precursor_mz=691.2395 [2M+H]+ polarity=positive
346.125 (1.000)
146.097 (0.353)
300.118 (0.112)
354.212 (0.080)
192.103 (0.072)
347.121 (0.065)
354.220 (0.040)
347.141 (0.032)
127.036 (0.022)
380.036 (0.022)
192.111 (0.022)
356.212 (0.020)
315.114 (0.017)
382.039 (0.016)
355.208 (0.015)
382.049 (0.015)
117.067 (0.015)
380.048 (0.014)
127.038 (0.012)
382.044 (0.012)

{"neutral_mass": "345.1176", "formula": "C19H17F2NO3", "fragments": "346.125 C19H18F2NO3+; 146.097 C10H12N+", "smiles": "O=C(Cc1cc(F)ccc1F)N1CCC(C(=O)O)(c2ccccc2)C1", "instrument": "Bruker timsTOF Pro 2", "collision_energy": "stepped 20/40/60 eV", "ccs": "256.5"}
